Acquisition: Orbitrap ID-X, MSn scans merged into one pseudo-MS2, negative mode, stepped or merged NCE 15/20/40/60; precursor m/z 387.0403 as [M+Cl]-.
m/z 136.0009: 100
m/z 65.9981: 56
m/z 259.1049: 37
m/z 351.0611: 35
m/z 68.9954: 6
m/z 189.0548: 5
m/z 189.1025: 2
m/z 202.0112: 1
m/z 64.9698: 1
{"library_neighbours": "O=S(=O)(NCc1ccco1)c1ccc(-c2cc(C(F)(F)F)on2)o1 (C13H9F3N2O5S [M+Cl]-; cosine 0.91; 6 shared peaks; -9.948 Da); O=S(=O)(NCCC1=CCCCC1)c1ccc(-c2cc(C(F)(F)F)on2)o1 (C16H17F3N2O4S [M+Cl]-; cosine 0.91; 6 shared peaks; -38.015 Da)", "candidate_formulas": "C13H15F3N2O4S (+1.2 ppm), C9H20ClF2N4O2PS (+2.2 ppm), C10H14ClFN6O5 (+3.1 ppm); 66 CHNOPSFCl formulas within 5 ppm", "formula": "C13H15F3N2O4S", "fragments": "136.0009 C4HF3NO-, 68.9954 CF3-, 65.9981 C3NO-", "smiles": "CC(C)CCNS(=O)(=O)c1ccc(-c2cc(C(F)(F)F)on2)o1", "name": "N-(3-METHYLBUTYL)-5-[5-(TRIFLUOROMETHYL)-1,2-OXAZOL-3-YL]FURAN-2-SULFONAMIDE"}
